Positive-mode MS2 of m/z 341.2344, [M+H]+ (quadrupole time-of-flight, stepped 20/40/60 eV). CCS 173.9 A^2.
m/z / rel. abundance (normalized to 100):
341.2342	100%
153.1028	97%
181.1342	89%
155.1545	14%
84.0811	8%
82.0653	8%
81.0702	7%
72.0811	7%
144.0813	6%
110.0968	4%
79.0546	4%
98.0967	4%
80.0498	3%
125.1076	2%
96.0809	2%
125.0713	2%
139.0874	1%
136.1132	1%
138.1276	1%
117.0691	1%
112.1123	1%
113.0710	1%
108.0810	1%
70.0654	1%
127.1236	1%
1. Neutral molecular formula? C20H28N4O
2. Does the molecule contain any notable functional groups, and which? tertiary amine; urea; benzene ring; indole; pyrrolidine
3. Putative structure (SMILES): CCN1CCC2CCC(C1)N2C(=O)NCCc1ccc2[nH]ccc2c1
